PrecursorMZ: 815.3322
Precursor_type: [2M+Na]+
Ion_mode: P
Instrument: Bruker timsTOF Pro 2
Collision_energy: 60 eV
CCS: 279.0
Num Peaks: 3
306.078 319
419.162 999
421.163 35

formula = C19H28N2O5S
